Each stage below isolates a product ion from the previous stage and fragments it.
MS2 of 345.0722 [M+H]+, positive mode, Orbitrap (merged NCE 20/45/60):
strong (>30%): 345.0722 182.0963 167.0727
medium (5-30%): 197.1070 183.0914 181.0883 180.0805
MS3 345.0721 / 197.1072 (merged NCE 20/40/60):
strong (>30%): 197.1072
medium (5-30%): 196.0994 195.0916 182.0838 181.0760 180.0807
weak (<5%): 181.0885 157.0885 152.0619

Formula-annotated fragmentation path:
C17H17N2O2S2+, minus C4H4O2S2 gives C13H13N2+
{"formula": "C17H16N2O2S2", "smiles": "Cc1cccc(-c2ncccc2CNS(=O)(=O)c2cccs2)c1", "name": "N-{[2-(3-METHYLPHENYL)PYRIDIN-3-YL]METHYL}THIOPHENE-2-SULFONAMIDE"}
